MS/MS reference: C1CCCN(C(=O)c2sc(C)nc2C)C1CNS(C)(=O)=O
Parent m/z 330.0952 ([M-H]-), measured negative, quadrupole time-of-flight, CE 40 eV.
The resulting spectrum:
strong (>30%): 70.997 93.997 [CH4NO2S-] 112.022 [C5H6NS-] 191.086 [C7H15N2O2S-]
medium (5-30%): 78.973 [HNO2S-] 78.986 [CH3O2S-] 217.065 [C8H13N2O3S-]
weak (<5%): 63.962 [O2S-] 76.971 [CHO2S-] 91.981 [CH2NO2S-] 182.063 [C9H12NOS-] 189.069 [C7H13N2O2S-] 330.094 [C13H20N3O3S2-]
Collision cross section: 179.2
